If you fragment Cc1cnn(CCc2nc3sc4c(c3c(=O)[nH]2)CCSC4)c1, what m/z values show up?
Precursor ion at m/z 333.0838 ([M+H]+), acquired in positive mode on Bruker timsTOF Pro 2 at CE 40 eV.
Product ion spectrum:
  253.028 : 12 "C13H7N3OS+"
  251.031 : 100 "C11H11N2OS2+"
  207.039 : 4
  205.043 : 62 "C10H9N2OS+"
  198.004 : 4
  164.016 : 2
  154.013 : 5
  152.017 : 76
